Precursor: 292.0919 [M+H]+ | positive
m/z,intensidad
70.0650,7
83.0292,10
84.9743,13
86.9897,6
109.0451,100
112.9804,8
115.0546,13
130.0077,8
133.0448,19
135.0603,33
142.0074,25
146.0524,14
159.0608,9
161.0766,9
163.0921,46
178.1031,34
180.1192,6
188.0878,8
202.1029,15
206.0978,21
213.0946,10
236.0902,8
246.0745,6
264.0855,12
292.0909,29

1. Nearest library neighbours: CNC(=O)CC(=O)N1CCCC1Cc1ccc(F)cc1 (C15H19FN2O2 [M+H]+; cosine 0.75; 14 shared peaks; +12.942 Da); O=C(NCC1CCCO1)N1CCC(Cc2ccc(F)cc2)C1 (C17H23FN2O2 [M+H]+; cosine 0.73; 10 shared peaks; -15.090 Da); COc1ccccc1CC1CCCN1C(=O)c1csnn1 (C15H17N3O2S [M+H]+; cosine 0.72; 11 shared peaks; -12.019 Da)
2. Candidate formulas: C9H17F3NO4P (-0.4 ppm), C14H14FN3OS (+1.6 ppm), C12H16F2NO3P (+3.6 ppm), C8H16F3N3O3S (-6.3 ppm), C11H18FN3OS2 (-10.0 ppm); 41 CHNOPSFCl formulas within 10 ppm
3. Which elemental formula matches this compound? C14H14FN3OS
4. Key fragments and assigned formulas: 178.1031 C11H13FN+, 163.0921 C11H12F+, 142.0074 C4H4N3OS+, 135.0603 C9H8F+, 109.0451 C7H6F+
5. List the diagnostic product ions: 109.0451 = fluorobenzyl
6. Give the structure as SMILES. O=C(c1csnn1)N1CCCC1Cc1cccc(F)c1
7. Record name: 4-{2-[(3-fluorophenyl)methyl]pyrrolidine-1-carbonyl}-1,2,3-thiadiazole
8. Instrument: Bruker timsTOF Pro 2
9. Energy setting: 20/40/60 eV combined
10. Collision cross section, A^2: 158.1
